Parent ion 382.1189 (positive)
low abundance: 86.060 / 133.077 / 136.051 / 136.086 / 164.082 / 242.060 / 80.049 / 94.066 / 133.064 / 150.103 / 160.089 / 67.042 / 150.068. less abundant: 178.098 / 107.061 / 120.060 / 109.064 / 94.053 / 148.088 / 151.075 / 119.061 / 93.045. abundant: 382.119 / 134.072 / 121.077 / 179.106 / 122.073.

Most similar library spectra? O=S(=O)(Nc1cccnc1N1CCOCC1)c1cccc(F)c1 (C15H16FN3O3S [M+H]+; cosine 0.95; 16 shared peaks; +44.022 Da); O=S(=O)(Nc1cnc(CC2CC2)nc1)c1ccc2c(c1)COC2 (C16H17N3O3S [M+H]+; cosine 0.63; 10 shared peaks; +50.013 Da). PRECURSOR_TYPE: [M+H]+. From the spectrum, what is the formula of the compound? C15H19N5O5S. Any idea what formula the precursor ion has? C15H20N5O5S+. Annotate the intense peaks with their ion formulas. 178.098 C9H12N3O+; 134.072 C7H8N3+; 121.077 C7H9N2+. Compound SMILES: Cn1cc(S(=O)(=O)Nc2cccnc2N2CCOCC2)c(=O)n(C)c1=O. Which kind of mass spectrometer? Bruker timsTOF Pro 2. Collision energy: stepped 20/40/60 eV. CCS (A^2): 185.9.
